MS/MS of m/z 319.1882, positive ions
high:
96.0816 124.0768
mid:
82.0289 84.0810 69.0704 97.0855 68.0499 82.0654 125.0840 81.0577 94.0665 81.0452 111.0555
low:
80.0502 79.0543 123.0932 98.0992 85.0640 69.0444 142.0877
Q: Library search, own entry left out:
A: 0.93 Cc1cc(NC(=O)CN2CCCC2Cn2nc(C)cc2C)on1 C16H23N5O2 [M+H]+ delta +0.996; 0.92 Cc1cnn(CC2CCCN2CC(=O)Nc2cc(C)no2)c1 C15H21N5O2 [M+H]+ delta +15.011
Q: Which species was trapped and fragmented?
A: [M+H]+
Q: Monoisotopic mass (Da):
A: 318.1804
Q: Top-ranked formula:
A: C15H22N6O2
Q: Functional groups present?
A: amide; tertiary amine; pyrrolidine
Q: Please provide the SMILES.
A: Cc1cc(NC(=O)CN2CCCC2Cn2nc(C)nc2C)on1
Q: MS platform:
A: Bruker timsTOF Pro 2
Q: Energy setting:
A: 60 eV
Q: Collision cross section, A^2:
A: 167.9
